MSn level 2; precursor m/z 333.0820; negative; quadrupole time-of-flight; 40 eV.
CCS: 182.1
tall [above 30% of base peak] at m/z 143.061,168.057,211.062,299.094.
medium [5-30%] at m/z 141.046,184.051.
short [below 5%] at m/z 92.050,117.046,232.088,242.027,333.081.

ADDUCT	[M-H]-
CANDIDATE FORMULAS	C18H20ClO2P (+1.0 ppm), C18H14N4OS (+1.3 ppm), C9H18Cl2F2N6O (+1.7 ppm), C14H20Cl2F4 (+4.4 ppm), C15H12F2N4O3 (+4.6 ppm); 91 CHNOPSFCl formulas within 10 ppm
FORMULA	C18H14N4OS
SMILES	O=c1[nH]c(SCc2ccccc2)nc2c1cnn2-c1ccccc1
